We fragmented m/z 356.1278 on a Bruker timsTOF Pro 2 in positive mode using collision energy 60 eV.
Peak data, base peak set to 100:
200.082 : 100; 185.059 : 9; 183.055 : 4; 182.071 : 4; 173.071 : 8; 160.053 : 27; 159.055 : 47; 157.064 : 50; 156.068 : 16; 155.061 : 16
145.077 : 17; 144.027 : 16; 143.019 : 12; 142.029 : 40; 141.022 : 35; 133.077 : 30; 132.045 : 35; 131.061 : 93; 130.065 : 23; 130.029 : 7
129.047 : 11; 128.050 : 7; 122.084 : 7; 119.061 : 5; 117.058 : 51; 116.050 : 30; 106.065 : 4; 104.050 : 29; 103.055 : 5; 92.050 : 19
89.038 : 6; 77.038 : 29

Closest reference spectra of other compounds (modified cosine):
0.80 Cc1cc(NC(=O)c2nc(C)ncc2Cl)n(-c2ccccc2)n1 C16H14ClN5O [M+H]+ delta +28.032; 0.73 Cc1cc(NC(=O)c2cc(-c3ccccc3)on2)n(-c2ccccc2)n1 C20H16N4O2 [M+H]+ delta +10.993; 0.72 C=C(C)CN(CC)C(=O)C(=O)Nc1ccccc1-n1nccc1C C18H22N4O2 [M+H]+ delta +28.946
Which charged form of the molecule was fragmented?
[M+H]+
Identify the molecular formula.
C18H18ClN5O
Precursor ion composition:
C18H19ClN5O+
Write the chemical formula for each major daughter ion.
200.082 C11H10N3O+, 141.022 C6H6ClN2+, 133.077 C8H9N2+, 132.045 C8H6NO+, 131.061 C8H7N2+
What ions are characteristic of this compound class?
77.038 = phenyl
Structure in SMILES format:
c1(C(=O)Nc2cc(C)nn2-c2ccccc2)nc(C(C)C)ncc1Cl
